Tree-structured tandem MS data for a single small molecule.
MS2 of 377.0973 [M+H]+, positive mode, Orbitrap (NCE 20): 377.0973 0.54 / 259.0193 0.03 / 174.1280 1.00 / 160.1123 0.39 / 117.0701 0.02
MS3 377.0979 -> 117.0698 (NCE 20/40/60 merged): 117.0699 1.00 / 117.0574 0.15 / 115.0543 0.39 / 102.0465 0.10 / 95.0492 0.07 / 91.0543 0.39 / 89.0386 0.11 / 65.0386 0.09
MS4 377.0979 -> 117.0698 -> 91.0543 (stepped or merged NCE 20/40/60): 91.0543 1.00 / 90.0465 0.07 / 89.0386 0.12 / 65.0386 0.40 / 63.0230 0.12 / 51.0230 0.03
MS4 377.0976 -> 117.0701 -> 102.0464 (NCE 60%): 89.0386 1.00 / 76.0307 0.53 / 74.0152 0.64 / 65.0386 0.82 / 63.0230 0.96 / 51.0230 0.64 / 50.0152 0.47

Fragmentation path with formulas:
C17H22BrN4O+ -(C8H13BrN4O)-> C9H9+ -(C2H2)-> C7H7+
C17H22BrN4O+ -(C8H13BrN4O)-> C9H9+ -(CH3)-> C8H6+
{"formula": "C17H21BrN4O", "class": "Organoheterocyclic compounds > Piperidines > Phenylpiperidines", "smiles": "CN1CC(Nc2cnn(C)c(=O)c2Br)CC(c2ccccc2)C1"}
